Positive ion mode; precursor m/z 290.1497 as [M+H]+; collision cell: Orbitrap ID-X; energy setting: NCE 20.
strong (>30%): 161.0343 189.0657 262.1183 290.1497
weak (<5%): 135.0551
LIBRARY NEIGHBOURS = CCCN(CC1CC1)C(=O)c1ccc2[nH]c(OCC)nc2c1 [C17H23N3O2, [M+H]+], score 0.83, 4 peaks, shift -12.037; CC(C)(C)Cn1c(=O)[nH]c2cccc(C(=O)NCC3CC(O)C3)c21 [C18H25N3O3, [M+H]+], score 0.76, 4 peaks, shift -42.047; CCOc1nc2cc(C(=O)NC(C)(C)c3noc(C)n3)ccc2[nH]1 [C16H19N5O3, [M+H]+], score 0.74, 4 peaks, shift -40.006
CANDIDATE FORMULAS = C15H19N3O3 (-0.8 ppm), C11H23F3NO2P (+2.0 ppm), C9H20N7O2P (+2.8 ppm), C8H19N9OS (-3.1 ppm); 12 CHNOPSFCl formulas within 5 ppm
FORMULA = C15H19N3O3
FRAGMENTS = 262.1183 C13H16N3O3+; 189.0657 C10H9N2O2+; 161.0343 C8H5N2O2+
SMILES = c12ccc(C(=O)NCC3CCCO3)cc1[nH]c(OCC)n2
